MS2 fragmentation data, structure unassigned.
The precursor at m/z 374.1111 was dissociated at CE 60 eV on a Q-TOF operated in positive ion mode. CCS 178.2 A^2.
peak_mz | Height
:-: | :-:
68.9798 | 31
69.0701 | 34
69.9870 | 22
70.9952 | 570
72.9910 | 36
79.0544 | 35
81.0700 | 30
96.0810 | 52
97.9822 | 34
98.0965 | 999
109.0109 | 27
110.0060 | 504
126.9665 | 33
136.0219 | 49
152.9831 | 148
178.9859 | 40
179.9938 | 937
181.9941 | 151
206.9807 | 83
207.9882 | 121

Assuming [M+H]+, what neutral mass results? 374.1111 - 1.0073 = 373.1038 Da.
We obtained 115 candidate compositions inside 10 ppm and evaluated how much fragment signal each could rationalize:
C14H20FN5O2S2 -1.1 ppm, 99%
C11H18F3N5O4S +1.8 ppm, 99%
C17H19N5OS2 +1.9 ppm, 99%
C15H24N3O2PS2 -2.5 ppm, 99%
C16H24ClN3OS2 -3.0 ppm, 95%
Candidate C17H19N5OS2 preferred (+1.9 ppm, RDBE 11); candidates such as C14H20FN5O2S2 achieve the same coverage only with more heteroatom kinds.
So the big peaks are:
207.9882 C9H6NOS2+, loss of C8H14N4
179.9938 C8H6NS2+, loss of C9H14N4O
178.9859 C8H5NS2+, loss of C9H15N4O
110.0060 C5H4NS+, loss of C12H16N4OS
98.0965 C6H12N+, loss of C11H8N4OS2
96.0810 C6H10N+, loss of C11H10N4OS2
79.0544 C6H7+, loss of C11H13N5OS2
69.0701 C5H9+, loss of C12H11N5OS2
68.9798 C3HS+, loss of C14H19N5OS
Substructures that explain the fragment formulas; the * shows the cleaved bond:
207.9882 *C(=O)Cc1csc(-c2cccs2)n1
179.9938 *Cc1csc(-c2cccs2)n1
178.9859 *Cc1csc(-c2cccs2)n1
98.0965 *CC1CCN(*)CC1
ID: O=C(Cc1csc(-c2cccs2)n1)N1CCC(Cn2ccnn2)CC1  FORMULA: C17H19N5OS2
Some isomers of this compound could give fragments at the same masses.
